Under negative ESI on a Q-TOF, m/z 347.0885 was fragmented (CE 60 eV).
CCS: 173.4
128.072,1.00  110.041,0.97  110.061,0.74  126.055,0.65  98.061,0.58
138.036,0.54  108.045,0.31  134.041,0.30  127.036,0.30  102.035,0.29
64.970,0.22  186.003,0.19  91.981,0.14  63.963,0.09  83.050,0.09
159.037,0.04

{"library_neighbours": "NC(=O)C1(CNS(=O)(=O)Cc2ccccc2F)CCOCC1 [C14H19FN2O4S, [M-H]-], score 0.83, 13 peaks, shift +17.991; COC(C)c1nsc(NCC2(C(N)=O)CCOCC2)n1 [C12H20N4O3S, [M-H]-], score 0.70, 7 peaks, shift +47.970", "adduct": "[M-H]-", "candidate_formulas": "C14H18F2N2O4S (+0.7 ppm), C12H13ClN10O (-1.3 ppm), C12H15F3N6OS (-6.4 ppm); 107 CHNOPSFCl formulas within 10 ppm", "formula": "C14H18F2N2O4S", "precursor_ion": "C14H17F2N2O4S-", "fragments": "186.003 C7H5FNO2S-, 128.072 C6H10NO2-, 127.036 C7H5F2-, 126.055 C6H8NO2-, 110.061 C6H8NO-, 108.045 C6H6NO-, 98.061 C5H8NO-, 64.970 HO2S-", "smiles": "NC(=O)C1(CNS(=O)(=O)Cc2c(F)cccc2F)CCOCC1"}
